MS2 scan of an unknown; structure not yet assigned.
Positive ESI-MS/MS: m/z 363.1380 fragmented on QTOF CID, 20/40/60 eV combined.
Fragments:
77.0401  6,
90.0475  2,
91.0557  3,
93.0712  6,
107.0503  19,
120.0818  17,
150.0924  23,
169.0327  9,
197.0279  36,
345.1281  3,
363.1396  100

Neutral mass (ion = [M+H]+): 363.1380 - 1.0073 = 362.1307 Da.
Taking C18H22N2O4S from the 105 candidates at 10 ppm (+1.9 ppm error, RDBE 9).
Assigned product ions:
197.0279 C9H9O3S+, loss of C9H14N2O
169.0327 C8H9O2S+, loss of C10H14N2O2
150.0924 C9H12NO+, loss of C9H11NO3S
120.0818 C8H10N+, loss of C10H13NO4S
107.0503 C7H7O+, loss of C11H16N2O3S
93.0712 C7H9+, loss of C11H14N2O4S
77.0401 C6H5+, loss of C12H18N2O4S; phenyl
Putative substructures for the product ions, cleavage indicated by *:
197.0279 *C(=O)c1cc(S(C)(=O)=O)ccc1C
169.0327 *c1cc(S(C)(=O)=O)ccc1C
150.0924 *Cc1ncc(C)c(OC)c1C
120.0818 *Cc1ncc(C)c(*)c1C
On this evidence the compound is 5-methanesulfonyl-N-[(4-methoxy-3,5-dimethylpyridin-2-yl)methyl]-2-methylbenzamide (C18H22N2O4S), SMILES COc1c(C)cnc(CNC(=O)c2cc(S(C)(=O)=O)ccc2C)c1C.
Other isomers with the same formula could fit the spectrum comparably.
